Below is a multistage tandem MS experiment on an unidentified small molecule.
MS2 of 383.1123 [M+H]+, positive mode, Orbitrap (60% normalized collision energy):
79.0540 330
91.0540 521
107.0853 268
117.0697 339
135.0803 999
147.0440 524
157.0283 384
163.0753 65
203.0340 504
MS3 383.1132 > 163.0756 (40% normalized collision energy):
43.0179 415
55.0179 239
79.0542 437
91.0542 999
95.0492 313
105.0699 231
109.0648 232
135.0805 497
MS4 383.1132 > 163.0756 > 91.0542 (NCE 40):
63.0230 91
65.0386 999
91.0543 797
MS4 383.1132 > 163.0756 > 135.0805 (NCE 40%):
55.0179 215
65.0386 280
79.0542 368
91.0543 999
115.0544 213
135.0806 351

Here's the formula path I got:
C21H19O7+ -(C11H8O5)-> C10H11O2+ -(C3H4O2)-> C7H7+
C21H19O7+ -(C11H8O5)-> C10H11O2+ -(CO)-> C9H11O+
Q: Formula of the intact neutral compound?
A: C21H18O7
Q: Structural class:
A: Coumarins and derivatives / Furanocoumarins
Q: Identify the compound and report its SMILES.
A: CC1=CC(CC2(C)OC2COc2c3occc3cc3ccc(=O)oc23)OC1=O
Q: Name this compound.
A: 2',3'-Epoxyindicolactone
